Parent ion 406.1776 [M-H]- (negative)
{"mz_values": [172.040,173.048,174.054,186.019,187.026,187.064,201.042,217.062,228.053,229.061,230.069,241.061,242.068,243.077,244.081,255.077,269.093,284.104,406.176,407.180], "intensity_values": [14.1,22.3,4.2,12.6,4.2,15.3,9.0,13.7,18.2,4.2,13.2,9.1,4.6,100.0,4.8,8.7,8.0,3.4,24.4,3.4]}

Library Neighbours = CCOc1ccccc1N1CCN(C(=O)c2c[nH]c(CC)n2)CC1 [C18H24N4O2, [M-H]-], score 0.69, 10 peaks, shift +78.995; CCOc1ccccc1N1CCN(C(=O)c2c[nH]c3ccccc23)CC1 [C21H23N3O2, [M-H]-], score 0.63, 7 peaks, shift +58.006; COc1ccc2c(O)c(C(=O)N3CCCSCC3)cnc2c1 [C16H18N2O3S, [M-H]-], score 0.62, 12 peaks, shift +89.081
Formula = C23H25N3O4
Smiles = CCOc1ccccc1N1CCN(C(=O)c2cnc3cc(OC)ccc3c2O)CC1
Instrument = Bruker timsTOF Pro 2
Collision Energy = 40 eV
Ccs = 208.6
